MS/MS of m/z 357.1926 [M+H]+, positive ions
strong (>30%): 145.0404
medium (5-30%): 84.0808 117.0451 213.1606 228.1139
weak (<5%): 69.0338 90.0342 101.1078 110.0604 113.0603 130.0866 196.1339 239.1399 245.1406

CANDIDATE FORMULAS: C19H24N4O3 (+1.4 ppm), C13H30Cl2N6O (-1.4 ppm), C15H32O7S (-4.4 ppm), C16H30F2O4S (+5.7 ppm), C15H20N10O (+8.9 ppm); 52 CHNOPSFCl formulas within 10 ppm
FORMULA: C19H24N4O3
FRAGMENTS: 228.1139 C13H14N3O+; 213.1606 C11H21N2O2+; 145.0404 C8H5N2O+; 117.0451 C7H5N2+; 84.0808 C5H10N+
GROUPS: amide, pyridine, pyrrolidine
SMILES: CC1(NC(=O)CC2CCOC2)CCN(C(=O)c2cc3cccnc3[nH]2)C1
INSTRUMENT: Bruker timsTOF Pro 2
COLLISION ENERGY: 40 eV
CCS: 181.2
